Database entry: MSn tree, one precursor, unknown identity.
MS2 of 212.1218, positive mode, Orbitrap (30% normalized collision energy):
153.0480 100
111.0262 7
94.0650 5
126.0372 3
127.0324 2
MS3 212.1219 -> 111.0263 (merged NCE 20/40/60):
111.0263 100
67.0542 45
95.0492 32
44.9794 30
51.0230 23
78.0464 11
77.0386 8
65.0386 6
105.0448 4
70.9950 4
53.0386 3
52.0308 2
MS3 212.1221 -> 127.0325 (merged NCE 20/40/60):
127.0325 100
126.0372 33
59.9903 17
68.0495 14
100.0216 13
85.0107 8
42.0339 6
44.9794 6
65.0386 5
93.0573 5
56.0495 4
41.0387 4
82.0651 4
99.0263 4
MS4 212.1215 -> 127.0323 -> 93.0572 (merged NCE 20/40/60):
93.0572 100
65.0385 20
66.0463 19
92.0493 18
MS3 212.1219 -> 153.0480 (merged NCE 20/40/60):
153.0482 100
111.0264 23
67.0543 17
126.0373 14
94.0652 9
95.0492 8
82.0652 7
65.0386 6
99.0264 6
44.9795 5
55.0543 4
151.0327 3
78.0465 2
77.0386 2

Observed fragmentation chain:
C10H18N3S+ -(C5H11N)-> C5H7N2S+
C10H18N3S+ -(C3H9N)-> C7H9N2S+
1. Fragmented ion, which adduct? [M+H]+
2. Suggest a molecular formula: C10H17N3S
3. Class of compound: Amines
4. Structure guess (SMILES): CCCNC1CCc2nc(N)sc2C1
